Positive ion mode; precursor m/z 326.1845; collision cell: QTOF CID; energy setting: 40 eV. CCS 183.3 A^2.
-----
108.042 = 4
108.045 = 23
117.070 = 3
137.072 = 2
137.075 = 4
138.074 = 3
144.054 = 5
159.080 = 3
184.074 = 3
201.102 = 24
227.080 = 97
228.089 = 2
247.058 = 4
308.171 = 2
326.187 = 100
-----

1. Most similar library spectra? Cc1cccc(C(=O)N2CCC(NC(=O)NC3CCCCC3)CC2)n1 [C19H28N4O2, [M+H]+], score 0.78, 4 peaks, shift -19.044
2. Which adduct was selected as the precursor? [M+Na]+
3. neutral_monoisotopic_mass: 303.1947
4. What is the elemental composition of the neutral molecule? C17H25N3O2
5. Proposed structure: CC(=O)Nc1cccc(C(C)NC(=O)NC2CCCCC2)c1
